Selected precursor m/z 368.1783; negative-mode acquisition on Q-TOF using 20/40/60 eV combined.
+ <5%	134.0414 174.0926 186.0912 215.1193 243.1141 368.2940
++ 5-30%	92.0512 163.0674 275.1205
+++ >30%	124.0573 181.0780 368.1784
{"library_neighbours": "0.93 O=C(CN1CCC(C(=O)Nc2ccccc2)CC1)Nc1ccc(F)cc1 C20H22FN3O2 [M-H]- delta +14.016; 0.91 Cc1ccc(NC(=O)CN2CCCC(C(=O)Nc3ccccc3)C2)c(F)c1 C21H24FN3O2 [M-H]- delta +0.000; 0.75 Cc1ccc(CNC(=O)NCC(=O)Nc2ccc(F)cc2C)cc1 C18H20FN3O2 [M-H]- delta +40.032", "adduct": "[M-H]-", "neutral_mass": "369.1853", "candidate_formulas": "C21H24FN3O2 (+0.9 ppm), C23H28ClNO (-1.0 ppm), C16H27F4N3S (-1.6 ppm), C14H29F2N5S2 (+6.3 ppm), C18H28ClN3O3 (+9.9 ppm); 51 CHNOPSFCl formulas within 10 ppm", "formula": "C21H24FN3O2", "precursor_ion": "C21H23FN3O2-", "fragments": "275.1205 C15H16FN2O2-, 181.0780 C9H10FN2O-, 174.0926 C11H12NO-, 163.0674 C9H8FN2-, 124.0573 C7H7FN-", "rdbe": "11", "smiles": "Cc1ccc(F)cc1NC(=O)CN1CCC(C(=O)Nc2ccccc2)CC1"}
